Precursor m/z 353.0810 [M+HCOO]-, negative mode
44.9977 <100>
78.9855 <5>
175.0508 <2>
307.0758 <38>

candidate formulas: C9H14ClF5N4 (+0.3 ppm), C14H16N2O4S (-0.9 ppm), C11H14F2N2O6 (+2.6 ppm), C9H19F2O7P (-2.8 ppm); 35 CHNOPSFCl formulas within 5 ppm
formula: C14H16N2O4S
precursor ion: C15H17N2O6S-
smiles: CS(=O)(=O)C1CCN(C(=O)Cc2noc3ccccc23)C1
name: 2-(1,2-benzoxazol-3-yl)-1-(3-methanesulfonylpyrrolidin-1-yl)ethan-1-one
instrument: Orbitrap ID-X
collision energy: NCE 15
